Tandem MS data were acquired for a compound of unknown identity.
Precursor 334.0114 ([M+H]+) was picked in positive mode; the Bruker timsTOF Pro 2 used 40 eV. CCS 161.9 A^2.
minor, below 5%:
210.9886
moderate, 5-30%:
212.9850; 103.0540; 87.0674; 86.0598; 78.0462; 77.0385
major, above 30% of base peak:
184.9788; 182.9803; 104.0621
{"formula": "C12H16BrNO3S", "name": "4-(5-bromo-2,4-dimethylbenzenesulfonyl)morpholine", "smiles": "Cc1cc(C)c(S(=O)(=O)N2CCOCC2)cc1Br"}
